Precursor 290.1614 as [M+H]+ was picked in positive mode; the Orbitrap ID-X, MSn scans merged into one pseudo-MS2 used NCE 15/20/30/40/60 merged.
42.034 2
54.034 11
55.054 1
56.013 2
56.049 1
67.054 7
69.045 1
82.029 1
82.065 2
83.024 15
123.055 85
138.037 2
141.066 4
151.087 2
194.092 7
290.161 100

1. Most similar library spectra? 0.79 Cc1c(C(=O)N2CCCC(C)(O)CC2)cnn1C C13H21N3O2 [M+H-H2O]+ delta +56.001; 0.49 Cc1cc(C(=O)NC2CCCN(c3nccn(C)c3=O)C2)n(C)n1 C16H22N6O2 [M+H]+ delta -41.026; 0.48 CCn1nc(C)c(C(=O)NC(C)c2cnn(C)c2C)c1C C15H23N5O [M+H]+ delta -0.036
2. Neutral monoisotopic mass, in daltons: 289.1539
3. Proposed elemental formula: C14H19N5O2
4. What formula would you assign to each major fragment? 123.055 C6H7N2O+, 83.024 C3H3N2O+, 54.034 C3H4N+
5. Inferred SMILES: Cc1cc(C(=O)N2CCC(c3nc(C)no3)CC2)n(C)n1
